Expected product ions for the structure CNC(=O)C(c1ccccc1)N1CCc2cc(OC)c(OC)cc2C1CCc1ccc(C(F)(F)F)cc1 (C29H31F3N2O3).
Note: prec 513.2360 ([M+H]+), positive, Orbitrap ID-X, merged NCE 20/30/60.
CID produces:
[
mz 106.065 intensity 64 C7H8N+
mz 120.081 intensity 100 C8H10N+
mz 175.076 intensity 32 C11H11O2+
mz 177.103 intensity 37 C10H13N2O+
mz 189.092 intensity 40 C12H13O2+
mz 190.099 intensity 73 C12H14O2+
mz 365.161 intensity 27 C20H22F3NO2+
mz 513.238 intensity 32 C29H32F3N2O3+
]
